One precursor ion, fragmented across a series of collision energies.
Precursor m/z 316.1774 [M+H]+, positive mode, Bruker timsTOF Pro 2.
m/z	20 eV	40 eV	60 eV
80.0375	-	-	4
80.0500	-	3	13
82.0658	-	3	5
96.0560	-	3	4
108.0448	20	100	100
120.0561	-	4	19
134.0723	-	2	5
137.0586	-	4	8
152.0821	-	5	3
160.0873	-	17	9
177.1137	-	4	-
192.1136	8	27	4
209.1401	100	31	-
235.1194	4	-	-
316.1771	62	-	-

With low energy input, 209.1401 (C10H17N4O+) is the prominent product ion; with high energy input, 108.0448 (C6H6NO+) is.
Fragments	209.1401 C10H17N4O+; 192.1136 C10H14N3O+; 160.0873 C9H10N3+; 120.0561 C6H6N3+; 108.0448 C6H6NO+; 80.0500 C5H6N+
Formula	C16H21N5O2
Smiles	COC1CC(CNC(=O)c2cc[nH]c2C)N(c2ccncn2)C1
Name	N-{[(2R,4R)-4-methoxy-1-(pyrimidin-4-yl)pyrrolidin-2-yl]methyl}-2-methyl-1H-pyrrole-3-carboxamide
